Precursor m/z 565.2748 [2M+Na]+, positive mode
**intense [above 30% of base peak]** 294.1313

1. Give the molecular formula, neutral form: C13H21NO5
2. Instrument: Bruker timsTOF Pro 2
3. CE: 40 eV
4. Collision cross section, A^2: 236.6
